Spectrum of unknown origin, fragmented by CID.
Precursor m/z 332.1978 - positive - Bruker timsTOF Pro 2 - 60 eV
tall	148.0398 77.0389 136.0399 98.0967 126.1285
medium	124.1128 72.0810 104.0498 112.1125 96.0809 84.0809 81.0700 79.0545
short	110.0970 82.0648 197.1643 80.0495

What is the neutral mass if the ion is [M+H]+? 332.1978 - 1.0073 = 331.1905 Da.
With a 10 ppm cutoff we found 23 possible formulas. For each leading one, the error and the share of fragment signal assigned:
C11H25N9OS +0.7 ppm, 76%
C18H25N3O3 +2.8 ppm, 99%
C13H26ClN7O +5.4 ppm, 95%
The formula C18H25N3O3 best accounts for the observed fragments, at +2.8 ppm and RDBE 8.
Reading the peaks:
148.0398 C8H6NO2+, loss of C10H20N2O
136.0399 C7H6NO2+, loss of C11H20N2O
126.1285 C8H16N+, loss of C10H10N2O3
124.1128 C8H14N+, loss of C10H12N2O3
112.1125 C7H14N+, loss of C11H12N2O3
104.0498 C7H6N+, loss of C11H20N2O3
98.0967 C6H12N+, loss of C12H14N2O3
77.0389 C6H5+, loss of C12H21N3O3; phenyl
72.0810 C4H10N+, loss of C14H16N2O3
Interpreted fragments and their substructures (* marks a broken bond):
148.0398 *Cn1c(=O)oc2ccccc21
136.0399 *n1c(=O)oc2ccccc21
126.1285 *CC1CCCN(CC)C1
124.1128 *CC1CCCN(CC)C1
Final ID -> CCN1CCCC(CNC(=O)CCn2c(=O)oc3ccccc32)C1 | C18H25N3O3
